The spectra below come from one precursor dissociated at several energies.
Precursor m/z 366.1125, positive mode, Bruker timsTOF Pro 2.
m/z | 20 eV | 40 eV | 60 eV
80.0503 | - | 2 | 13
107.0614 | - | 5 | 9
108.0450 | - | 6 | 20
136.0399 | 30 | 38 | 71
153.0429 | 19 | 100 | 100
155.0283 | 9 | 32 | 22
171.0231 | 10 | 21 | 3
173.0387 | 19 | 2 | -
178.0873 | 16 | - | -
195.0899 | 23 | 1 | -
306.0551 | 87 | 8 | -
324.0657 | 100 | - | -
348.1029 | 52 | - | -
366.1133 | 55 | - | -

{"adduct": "[M+H]+", "fragments": "348.1029 C16H18N3O4S+; 324.0657 C13H14N3O5S+; 306.0551 C13H12N3O4S+; 178.0873 C10H12NO2+; 155.0283 C6H7N2OS+; 136.0399 C7H6NO2+; 108.0450 C6H6NO+", "formula": "C16H19N3O5S", "smiles": "O=C(O)c1ccc(OC(C)C)c(NS(=O)(=O)c2cnc3n2CCC3)c1"}
